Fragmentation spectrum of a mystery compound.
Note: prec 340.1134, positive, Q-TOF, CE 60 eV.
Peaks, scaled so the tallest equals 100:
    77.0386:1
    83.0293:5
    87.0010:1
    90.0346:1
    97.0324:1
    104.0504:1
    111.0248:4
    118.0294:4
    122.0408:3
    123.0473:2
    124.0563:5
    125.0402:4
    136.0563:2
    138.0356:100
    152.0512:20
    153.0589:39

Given [M+H]+, one obtains M = 340.1134 - 1.0073 = 339.1061 Da.
Even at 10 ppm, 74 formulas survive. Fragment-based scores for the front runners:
C15H16ClF2N5 -0.3 ppm, 100%
C12H19F2N3O4S -0.9 ppm, 100%
C15H18FN3O3S +2.5 ppm, 100%
C15H21N3O2S2 -4.1 ppm, 100%
C13H15F2N7S -4.9 ppm, 100%
C15H18FN3O3S and C15H16ClF2N5 tie on the fragments. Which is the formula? C15H18FN3O3S (+2.5 ppm, RDBE 8).
The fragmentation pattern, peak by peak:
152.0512 C8H7FNO+, loss of C7H12N2O2S
138.0356 C7H5FNO+, loss of C8H14N2O2S
125.0402 C7H6FO+, loss of C8H13N3O2S
124.0563 C7H7FN+, loss of C8H12N2O3S
122.0408 C7H5FN+, loss of C8H14N2O3S
111.0248 C6H4FO+, loss of C9H15N3O2S
83.0293 C5H4F+, loss of C10H15N3O3S
Taken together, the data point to CCC(C)n1cnc(S(=O)(=O)N2CCOc3cccc(F)c32)c1 (C15H18FN3O3S).
